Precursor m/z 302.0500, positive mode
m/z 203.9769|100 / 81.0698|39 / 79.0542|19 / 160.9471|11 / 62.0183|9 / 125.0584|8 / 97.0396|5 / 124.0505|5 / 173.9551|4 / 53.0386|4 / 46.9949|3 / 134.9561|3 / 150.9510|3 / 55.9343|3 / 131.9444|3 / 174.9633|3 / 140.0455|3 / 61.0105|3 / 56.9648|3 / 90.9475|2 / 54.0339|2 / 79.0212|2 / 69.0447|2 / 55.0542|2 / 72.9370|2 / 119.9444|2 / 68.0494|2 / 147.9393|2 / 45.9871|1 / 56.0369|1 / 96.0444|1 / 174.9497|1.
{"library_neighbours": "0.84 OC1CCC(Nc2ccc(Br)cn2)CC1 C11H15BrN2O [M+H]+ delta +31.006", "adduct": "[M+H]+", "formula": "C11H16BrN3O2", "smiles": "Cn1ncc(NC2CCC(O)CC2)c(Br)c1=O", "instrument": "Orbitrap ID-X", "collision_energy": "NCE 60%"}
